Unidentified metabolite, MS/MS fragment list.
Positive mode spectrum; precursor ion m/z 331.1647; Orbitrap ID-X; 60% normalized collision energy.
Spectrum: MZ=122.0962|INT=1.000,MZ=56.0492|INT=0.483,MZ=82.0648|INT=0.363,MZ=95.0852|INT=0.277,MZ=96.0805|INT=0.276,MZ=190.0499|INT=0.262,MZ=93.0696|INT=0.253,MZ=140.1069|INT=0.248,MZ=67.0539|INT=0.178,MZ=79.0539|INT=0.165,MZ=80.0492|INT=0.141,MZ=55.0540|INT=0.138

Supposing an [M+H]+ ion, M works out to 331.1647 - 1.0073 = 330.1574 Da.
5 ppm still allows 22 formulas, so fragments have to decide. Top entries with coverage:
C16H24F2N2OS -1.0 ppm, 100%
C13H23ClN6O2 +1.0 ppm, 100%
C18H22N2O4 -1.6 ppm, 100%
C11H22N8O2S -3.7 ppm, 100%
Equal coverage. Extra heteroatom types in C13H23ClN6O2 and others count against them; C18H22N2O4 stands (-1.6 ppm, RDBE 9).
Going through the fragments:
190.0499 C10H8NO3+, loss of C8H15NO
140.1069 C8H14NO+, loss of C10H9NO3
122.0962 C8H12N+, loss of C10H11NO4
96.0805 C6H10N+, loss of C12H13NO4
95.0852 C7H11+, loss of C11H12N2O4
93.0696 C7H9+, loss of C11H14N2O4
82.0648 C5H8N+, loss of C13H15NO4
67.0539 C5H7+, loss of C13H16N2O4
56.0492 C3H6N+, loss of C15H17NO4
Annotation: COC(=O)c1cc2cc(NC(=O)CCC3CCNCC3)ccc2o1, C18H22N2O4
